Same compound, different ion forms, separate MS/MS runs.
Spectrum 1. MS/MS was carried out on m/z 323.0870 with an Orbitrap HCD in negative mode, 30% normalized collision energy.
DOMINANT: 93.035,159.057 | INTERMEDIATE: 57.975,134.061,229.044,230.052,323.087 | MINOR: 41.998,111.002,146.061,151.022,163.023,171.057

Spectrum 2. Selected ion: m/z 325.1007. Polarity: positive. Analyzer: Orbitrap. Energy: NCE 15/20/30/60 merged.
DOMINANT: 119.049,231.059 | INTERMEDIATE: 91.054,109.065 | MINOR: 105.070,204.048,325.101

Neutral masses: 324.0943 from 323.0870 as [M-H]-, 324.0934 from 325.1007 as [M+H]+.
{"formula": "C18H16N2O2S", "fragments": "from the [M-H]- precursor, 230.052 C12H10N2OS-, 229.044 C12H9N2OS-, 134.061 C8H8NO-, 93.035 C6H5O-", "smiles": "Cc1ccc(C(=O)Nc2nc(COc3ccccc3)cs2)cc1"}
